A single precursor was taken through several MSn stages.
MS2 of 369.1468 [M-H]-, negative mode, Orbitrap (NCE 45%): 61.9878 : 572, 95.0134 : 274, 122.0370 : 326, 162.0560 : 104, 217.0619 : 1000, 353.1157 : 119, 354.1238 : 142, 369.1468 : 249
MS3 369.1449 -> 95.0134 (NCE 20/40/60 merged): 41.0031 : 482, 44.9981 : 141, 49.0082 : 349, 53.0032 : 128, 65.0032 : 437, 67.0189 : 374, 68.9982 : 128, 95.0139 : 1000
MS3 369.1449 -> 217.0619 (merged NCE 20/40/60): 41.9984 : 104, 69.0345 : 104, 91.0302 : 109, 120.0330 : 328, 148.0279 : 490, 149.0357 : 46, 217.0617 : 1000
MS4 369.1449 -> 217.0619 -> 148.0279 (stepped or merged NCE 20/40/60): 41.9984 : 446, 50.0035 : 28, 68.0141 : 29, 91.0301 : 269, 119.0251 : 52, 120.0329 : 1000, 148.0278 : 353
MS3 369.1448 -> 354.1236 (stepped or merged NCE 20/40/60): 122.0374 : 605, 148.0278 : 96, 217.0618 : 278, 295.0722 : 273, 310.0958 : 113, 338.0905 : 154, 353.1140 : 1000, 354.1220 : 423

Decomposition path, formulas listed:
C20H21N2O5- -(C9H12O2)-> C11H9N2O3-
C20H21N2O5- -(CH3)-> C19H18N2O5-
Question: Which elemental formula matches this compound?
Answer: C20H22N2O5
Question: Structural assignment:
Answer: COc1cc(OC)cc(C(=O)Nc2ccc(N3CCCC3=O)c(OC)c2)c1
